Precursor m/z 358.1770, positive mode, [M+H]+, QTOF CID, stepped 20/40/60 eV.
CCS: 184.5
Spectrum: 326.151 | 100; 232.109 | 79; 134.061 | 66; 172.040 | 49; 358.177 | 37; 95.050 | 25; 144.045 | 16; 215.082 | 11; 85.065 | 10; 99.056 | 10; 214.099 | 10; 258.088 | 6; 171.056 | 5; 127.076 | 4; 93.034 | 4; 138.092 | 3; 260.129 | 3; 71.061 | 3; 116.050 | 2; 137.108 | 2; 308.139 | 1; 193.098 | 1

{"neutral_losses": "CH4O (methanol) to 326.151", "formula": "C19H23N3O4", "smiles": "COC1(CC(=O)N2CCNC(=O)C2Cc2nc3ccccc3o2)CCC1", "name": "3-[(1,3-benzoxazol-2-yl)methyl]-4-[2-(1-methoxycyclobutyl)acetyl]piperazin-2-one"}
